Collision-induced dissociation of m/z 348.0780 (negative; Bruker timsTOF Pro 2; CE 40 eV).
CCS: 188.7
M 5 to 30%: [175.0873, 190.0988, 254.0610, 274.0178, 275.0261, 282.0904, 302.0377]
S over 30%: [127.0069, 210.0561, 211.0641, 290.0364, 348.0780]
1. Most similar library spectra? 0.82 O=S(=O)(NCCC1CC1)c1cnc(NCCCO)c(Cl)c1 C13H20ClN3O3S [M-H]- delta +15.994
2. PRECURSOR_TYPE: [M-H]-
3. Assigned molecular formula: C13H20ClN3O4S
4. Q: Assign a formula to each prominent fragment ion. 302.0377 C11H13ClN3O3S-, 290.0364 C10H13ClN3O3S-, 282.0904 C12H16N3O3S-, 275.0261 C10H12ClN2O3S-, 254.0610 C10H12N3O3S-, 127.0069 C5H4ClN2-
5. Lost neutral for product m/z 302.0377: C2H6O
6. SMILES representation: O=S(=O)(NCC1CCOC1)c1cnc(NCCCO)c(Cl)c1
